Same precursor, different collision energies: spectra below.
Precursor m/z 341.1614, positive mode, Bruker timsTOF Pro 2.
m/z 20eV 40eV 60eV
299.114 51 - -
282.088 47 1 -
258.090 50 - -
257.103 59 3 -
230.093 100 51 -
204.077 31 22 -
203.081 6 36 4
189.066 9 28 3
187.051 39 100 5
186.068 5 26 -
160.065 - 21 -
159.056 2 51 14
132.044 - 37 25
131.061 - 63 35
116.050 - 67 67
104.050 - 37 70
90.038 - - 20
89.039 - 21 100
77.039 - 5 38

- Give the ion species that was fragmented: [M+H]+
- Label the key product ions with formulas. 299.114 C15H15N4O3+, 282.088 C15H12N3O3+, 257.103 C13H13N4O2+, 230.093 C12H12N3O2+, 204.077 C10H10N3O2+, 203.081 C11H11N2O2+, 189.066 C10H9N2O2+, 187.051 C10H7N2O2+
- Molecular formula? C18H20N4O3
- Identity: 6-cyclopropyl-N-(3,5-dimethyl-1,2-oxazol-4-yl)-3-(propan-2-yl)-[1,2]oxazolo[5,4-b]pyridine-4-carboxamide
- Connectivity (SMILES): Cc1noc(C)c1NC(=O)c1cc(C2CC2)nc2onc(C(C)C)c12
